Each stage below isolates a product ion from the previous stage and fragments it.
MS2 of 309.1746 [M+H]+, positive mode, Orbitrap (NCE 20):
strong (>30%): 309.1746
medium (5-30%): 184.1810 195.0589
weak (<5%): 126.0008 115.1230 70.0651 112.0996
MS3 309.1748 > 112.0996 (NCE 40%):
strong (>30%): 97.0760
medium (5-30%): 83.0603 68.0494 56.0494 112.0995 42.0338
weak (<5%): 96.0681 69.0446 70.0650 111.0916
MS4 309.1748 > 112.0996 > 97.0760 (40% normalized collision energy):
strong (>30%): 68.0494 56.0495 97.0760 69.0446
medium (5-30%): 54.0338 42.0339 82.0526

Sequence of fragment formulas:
C15H25N4OS+ -(C9H13N2OS)-> C6H12N2+ -(CH3)-> C5H9N2+
formula: C15H24N4OS
smiles: CCN1CCN(C2CCN(C(=O)Cc3cncs3)C2)CC1
